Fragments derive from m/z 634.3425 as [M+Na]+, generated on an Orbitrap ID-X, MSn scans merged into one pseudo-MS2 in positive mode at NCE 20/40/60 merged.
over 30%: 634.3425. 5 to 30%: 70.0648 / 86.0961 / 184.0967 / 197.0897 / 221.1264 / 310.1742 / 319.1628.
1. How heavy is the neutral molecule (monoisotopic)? 611.3530
2. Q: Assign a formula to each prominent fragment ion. 86.0961 C5H12N+, 70.0648 C4H8N+
3. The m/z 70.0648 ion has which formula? C4H8N+
4. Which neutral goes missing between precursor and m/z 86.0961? C24H37N4NaO9
5. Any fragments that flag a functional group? 86.0961 = leucine/isoleucine immonium; 70.0648 = pyrrolinium (proline/pyrrolidine immonium)
6. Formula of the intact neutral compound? C29H49N5O9
7. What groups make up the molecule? lactone; lactam; alcohol; pyrrolidine
8. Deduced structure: CCC(C)C1NC(=O)C2CCCN2C(=O)C(CC(O)CO)OC(=O)CCNC(=O)C(C)N(C)C(=O)C(C(C)C)N(C)C1=O
9. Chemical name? Destruxin Ed1
10. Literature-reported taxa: Metarhizium anisopliae
